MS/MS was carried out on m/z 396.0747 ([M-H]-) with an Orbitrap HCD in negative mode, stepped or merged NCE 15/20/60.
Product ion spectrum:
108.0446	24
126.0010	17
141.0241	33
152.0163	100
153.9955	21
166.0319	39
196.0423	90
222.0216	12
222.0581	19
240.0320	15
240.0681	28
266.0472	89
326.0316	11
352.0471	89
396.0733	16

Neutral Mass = 397.0831
Precursor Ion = C17H18NO8S-
Fragments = 352.0471 C15H14NO7S-; 196.0423 C9H10NO2S-; 152.0163 C7H6NOS-
Formula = C17H19NO8S
Rdbe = 9
Class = Carboxylic acids and derivatives / Amino acids, peptides, and analogues
Groups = ester; lactam; alcohol; thioether
Smiles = Cc1oc(=O)oc1COC(=O)C1=C(C2CCCO2)SC2C(C(C)O)C(=O)N12
